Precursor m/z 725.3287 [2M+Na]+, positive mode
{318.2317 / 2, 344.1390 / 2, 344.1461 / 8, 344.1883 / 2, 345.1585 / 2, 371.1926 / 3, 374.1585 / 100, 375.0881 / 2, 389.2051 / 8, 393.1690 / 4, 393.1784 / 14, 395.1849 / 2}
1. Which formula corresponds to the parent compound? C19H21N5O2
2. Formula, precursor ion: C38H42N10NaO4+
3. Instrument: Bruker timsTOF Pro 2
4. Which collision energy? 20/40 eV combined
5. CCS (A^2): 260.7
